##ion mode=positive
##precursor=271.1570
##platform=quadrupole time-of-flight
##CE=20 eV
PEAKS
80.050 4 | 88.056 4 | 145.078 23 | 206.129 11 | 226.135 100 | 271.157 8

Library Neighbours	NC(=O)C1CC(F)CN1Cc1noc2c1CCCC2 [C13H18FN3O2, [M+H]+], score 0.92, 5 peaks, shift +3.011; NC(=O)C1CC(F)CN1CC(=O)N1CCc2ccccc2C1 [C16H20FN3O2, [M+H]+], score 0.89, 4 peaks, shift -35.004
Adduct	[M+H]+
Candidate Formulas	C12H19FN4O2 (+1.9 ppm), C11H24ClFN2O2 (-4.9 ppm), C15H18N4O (+6.2 ppm); 12 CHNOPSFCl formulas within 10 ppm
Formula	C12H19FN4O2
Fragments	226.135 C11H17FN3O+; 145.078 C6H10FN2O+; 88.056 C4H7FN+
Rdbe	5
Smiles	CCN(CCC#N)C(=O)CN1CC(F)CC1C(N)=O
